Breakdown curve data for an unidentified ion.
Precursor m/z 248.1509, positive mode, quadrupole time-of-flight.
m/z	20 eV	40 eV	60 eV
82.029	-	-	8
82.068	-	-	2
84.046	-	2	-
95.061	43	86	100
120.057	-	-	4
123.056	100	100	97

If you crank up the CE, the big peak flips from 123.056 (C6H7N2O+) to 95.061 (C5H7N2+).
adduct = [M+H]+
formula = C12H17N5O
smiles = Cc1c(C(=O)N(C)Cc2cnn(C)c2)cnn1C
